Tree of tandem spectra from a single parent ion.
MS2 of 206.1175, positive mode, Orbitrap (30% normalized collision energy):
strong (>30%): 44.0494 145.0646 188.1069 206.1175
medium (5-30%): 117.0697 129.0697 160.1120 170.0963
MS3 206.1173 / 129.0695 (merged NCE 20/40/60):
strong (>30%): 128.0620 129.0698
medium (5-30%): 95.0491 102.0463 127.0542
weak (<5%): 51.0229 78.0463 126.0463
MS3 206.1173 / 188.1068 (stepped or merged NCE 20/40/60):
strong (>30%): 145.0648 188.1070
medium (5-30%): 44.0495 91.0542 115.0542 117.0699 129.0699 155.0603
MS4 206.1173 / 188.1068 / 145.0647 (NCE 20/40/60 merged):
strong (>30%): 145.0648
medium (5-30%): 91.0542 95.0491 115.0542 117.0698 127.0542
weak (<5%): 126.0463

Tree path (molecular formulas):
C12H16NO2+, minus C2H7NO2 gives C10H9+
C12H16NO2+, minus H2O gives C12H14NO+, minus C2H5N gives C10H9O+
1. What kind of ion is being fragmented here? [M+H]+
2. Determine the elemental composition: C12H15NO2
3. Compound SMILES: c1cccc(C2CN(C)CC2C(=O)O)c1
